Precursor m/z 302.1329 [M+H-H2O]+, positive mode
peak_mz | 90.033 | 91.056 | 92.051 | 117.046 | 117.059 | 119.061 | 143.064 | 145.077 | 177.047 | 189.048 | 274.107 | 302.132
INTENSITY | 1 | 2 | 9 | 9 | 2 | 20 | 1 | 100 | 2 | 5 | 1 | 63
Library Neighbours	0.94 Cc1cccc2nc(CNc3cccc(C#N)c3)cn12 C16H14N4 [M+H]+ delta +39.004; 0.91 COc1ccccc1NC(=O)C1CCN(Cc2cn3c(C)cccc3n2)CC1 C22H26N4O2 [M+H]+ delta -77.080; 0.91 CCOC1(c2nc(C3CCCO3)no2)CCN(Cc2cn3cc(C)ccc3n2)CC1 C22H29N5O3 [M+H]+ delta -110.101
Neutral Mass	319.1354
Formula	C16H21N3O2S
Fragments	145.077 C9H9N2+, 119.061 C7H7N2+, 92.051 C6H6N+
Smiles	CCN(C(=O)CS(=O)Cc1cn2c(C)cccc2n1)C1CC1
Name	N-cyclopropyl-N-ethyl-2-({5-methylimidazo[1,2-a]pyridin-2-yl}methanesulfinyl)acetamide
Instrument	Bruker timsTOF Pro 2
Collision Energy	20/40/60 eV combined
Ccs	165.8
